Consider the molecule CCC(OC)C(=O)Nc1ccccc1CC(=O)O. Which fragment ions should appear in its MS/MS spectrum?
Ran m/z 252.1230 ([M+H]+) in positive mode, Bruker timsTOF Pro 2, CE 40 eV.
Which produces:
m/e	int	assignment
134.0610	1.00	C8H8NO+
106.0660	0.63	C7H8N+
132.0455	0.47	C8H6NO+
73.0660	0.36	C4H9O+
146.0969	0.14	C10H12N+
118.0668	0.08	C8H8N+
79.0547	0.06	C6H7+
131.0740	0.05	C9H9N+
104.0502	0.05	C7H6N+
105.0349	0.04	C7H5O+
116.0511	0.04	C8H6N+
132.0826	0.04	C9H10N+
117.0579	0.02	C8H7N+
